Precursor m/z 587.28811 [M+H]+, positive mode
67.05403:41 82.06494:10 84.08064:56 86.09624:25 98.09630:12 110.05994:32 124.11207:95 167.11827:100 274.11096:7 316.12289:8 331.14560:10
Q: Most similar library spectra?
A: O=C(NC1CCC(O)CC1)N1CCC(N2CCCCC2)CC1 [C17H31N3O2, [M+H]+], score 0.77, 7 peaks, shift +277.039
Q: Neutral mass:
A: 586.2791
Q: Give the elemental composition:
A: C33H38N4O6
Q: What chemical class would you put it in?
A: Camptothecins
Q: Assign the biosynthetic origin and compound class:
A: Alkaloids > Tryptophan alkaloids
Q: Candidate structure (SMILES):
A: c12ccc(OC(=O)N3CCC(N4CCCCC4)CC3)cc1c(CC)c1c(n2)-c2cc3c(c(=O)n2C1)COC(=O)C3(O)CC
Q: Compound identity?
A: irinotecan
Q: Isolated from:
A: Taiwanofungus camphoratus, Glycyrrhiza glabra
Q: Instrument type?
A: Orbitrap ID-X
Q: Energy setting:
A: 60% (normalized)
